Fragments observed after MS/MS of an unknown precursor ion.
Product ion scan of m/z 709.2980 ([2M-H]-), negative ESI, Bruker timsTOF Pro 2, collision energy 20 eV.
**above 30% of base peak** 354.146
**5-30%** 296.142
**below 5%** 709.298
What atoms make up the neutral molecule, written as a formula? C19H21N3O4
Suggested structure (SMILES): O=C(O)COc1ccc(C(=O)NC2CCN(c3ccccn3)CC2)cc1
